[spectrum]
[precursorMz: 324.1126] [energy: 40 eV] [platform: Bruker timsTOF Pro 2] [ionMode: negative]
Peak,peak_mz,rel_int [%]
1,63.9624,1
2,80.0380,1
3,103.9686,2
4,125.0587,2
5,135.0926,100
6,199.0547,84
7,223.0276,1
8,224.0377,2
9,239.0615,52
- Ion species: [M-H]-
- Assigned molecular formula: C13H19N5O3S
- Structure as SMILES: C(C)(C)c1nc(NS(=O)(=O)c2cn3c(n2)CCCC3C)no1
